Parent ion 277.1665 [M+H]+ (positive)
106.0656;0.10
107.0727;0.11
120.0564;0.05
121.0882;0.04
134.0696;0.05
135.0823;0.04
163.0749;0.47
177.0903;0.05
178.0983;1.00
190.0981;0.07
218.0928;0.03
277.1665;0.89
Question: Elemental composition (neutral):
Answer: C14H20N4O2
Question: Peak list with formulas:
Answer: 218.0928 C11H12N3O2+, 190.0981 C10H12N3O+, 178.0983 C9H12N3O+, 134.0696 C7H8N3+
Question: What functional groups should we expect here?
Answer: amide; pyridine; pyrazole
Question: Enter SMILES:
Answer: Cc1cc(C)c2c(OCC(=O)NC(C)C)nn(C)c2n1
Question: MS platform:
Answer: Bruker timsTOF Pro 2
Question: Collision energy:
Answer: stepped 20/40/60 eV
Question: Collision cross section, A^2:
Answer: 168.8
